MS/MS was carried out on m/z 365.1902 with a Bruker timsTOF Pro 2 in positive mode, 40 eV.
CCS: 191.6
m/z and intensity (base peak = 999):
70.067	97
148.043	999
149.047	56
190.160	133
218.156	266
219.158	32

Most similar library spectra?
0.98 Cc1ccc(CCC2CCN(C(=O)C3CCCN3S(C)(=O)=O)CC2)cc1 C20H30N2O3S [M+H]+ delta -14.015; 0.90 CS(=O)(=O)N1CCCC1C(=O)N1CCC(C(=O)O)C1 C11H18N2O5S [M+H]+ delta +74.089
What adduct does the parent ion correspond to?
[M+H]+
Monoisotopic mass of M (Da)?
364.1821
Which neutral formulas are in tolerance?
C19H28N2O3S (+2.4 ppm), C12H22F6N6 (+5.2 ppm), C16H29F5OS (-8.2 ppm); 57 CHNOPSFCl formulas within 10 ppm
State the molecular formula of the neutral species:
C19H28N2O3S
Major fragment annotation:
218.156 C14H20NO+; 190.160 C13H20N+; 148.043 C5H10NO2S+
Diagnostic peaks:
70.067 = pyrrolinium (proline/pyrrolidine immonium)
Functional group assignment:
amide, sulfonamide, benzene ring, piperidine, pyrrolidine
Give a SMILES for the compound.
CS(=O)(=O)N1CCCC1C(=O)N1CCC(CCc2ccccc2)CC1
Title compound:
1-(1-methanesulfonylpyrrolidine-2-carbonyl)-4-(2-phenylethyl)piperidine
